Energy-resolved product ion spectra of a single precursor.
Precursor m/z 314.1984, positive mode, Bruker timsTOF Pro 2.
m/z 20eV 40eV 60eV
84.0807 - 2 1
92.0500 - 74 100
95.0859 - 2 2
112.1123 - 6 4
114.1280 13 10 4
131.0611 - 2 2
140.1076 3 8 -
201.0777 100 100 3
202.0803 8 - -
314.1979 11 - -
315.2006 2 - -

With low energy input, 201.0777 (C10H9N4O+) is the prominent product ion; with high energy input, 92.0500 (C6H6N+) is.
adduct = [M+H]+
fragments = 201.0777 C10H9N4O+; 114.1280 C7H16N+; 92.0500 C6H6N+
formula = C17H23N5O
smiles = O=C(Nc1ccnn1Cc1ccccn1)N1CCCCCCC1
